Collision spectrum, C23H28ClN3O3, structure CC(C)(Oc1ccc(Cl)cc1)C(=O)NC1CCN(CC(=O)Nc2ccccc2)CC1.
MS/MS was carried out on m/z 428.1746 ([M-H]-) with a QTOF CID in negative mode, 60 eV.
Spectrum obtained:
92.0511: 31% | 126.0119: 5% | 126.9959: 100%
